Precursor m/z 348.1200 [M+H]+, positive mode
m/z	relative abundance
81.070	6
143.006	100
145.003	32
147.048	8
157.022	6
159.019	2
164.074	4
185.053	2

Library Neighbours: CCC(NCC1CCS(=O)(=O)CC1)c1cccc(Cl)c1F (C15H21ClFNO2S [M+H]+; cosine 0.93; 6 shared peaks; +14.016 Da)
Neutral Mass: 347.1122
Formula: C16H23ClFNO2S
Fragments: 164.074 C6H14NO2S+, 157.022 C8H7ClF+, 147.048 C6H11O2S+, 143.006 C7H5ClF+, 81.070 C6H9+
Smiles: CC(C)C(NCC1CCS(=O)(=O)CC1)c1ccc(Cl)cc1F
Instrument: Bruker timsTOF Pro 2
Collision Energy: 40 eV
Ccs: 179.7
